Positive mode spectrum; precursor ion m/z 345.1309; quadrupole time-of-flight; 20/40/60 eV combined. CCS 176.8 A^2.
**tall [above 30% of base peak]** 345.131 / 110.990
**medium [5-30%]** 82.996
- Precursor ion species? [M+H]+
- Monoisotopic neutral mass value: 344.1228
- Candidate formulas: C13H18F2N6OS (+1.6 ppm), C15H24N2O3S2 (+2.3 ppm), C13H21FN6S2 (-4.9 ppm), C12H26Cl2N4OS (+9.3 ppm), C13H23F3N2OS2 (+9.4 ppm); 78 CHNOPSFCl formulas within 10 ppm
- Which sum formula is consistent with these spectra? C15H24N2O3S2
- Give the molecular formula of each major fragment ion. 110.990 C5H3OS+, 82.996 C4H3S+
- Resolved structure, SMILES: CCC(C)CS(=O)(=O)N1CCCN(C(=O)c2ccsc2)CC1
